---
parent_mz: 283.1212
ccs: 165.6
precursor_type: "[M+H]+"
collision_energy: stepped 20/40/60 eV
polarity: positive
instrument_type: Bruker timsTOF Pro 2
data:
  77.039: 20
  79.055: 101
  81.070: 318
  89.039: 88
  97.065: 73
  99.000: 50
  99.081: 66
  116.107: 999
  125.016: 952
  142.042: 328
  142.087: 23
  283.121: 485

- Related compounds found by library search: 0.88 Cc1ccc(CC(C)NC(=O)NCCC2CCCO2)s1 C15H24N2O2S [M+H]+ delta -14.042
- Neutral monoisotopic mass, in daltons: 282.1135
- Write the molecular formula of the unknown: C14H19ClN2O2
- From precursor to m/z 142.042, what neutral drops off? C7H11NO2
- Anything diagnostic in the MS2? 125.016 = chlorobenzyl; 77.039 = phenyl
- Identify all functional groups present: urea; benzene ring; aryl chloride
- Name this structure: 3-[(3-chlorophenyl)methyl]-1-[(oxan-3-yl)methyl]urea
- SMILES: O=C(NCc1cccc(Cl)c1)NCC1CCCOC1
